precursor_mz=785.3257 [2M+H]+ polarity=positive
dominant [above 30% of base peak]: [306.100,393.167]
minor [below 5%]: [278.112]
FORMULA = C20H20N6O3
SMILES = Cc1ccc(NC(=O)c2ccc(-n3cncn3)nc2)cc1C(=O)N1CCOCC1
NAME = N-[4-methyl-3-(morpholine-4-carbonyl)phenyl]-6-(1H-1,2,4-triazol-1-yl)pyridine-3-carboxamide
INSTRUMENT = Bruker timsTOF Pro 2
COLLISION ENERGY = 40 eV
CCS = 272.0
